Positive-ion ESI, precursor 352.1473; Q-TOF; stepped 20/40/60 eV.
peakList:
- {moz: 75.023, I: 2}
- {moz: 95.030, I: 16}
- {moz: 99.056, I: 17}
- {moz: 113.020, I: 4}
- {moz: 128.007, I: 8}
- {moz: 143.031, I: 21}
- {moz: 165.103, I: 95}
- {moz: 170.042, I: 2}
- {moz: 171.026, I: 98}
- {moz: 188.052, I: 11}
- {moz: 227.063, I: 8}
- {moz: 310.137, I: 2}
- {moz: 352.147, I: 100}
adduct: [M+H]+
formula: C17H19F2N3O3
precursor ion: C17H20F2N3O3+
smiles: COc1ccc(F)c(C(=O)NC2CCC(Cc3nnc(C)o3)C2)c1F
name: 2,6-difluoro-3-methoxy-N-[(1S,3R)-3-[(5-methyl-1,3,4-oxadiazol-2-yl)methyl]cyclopentyl]benzamide
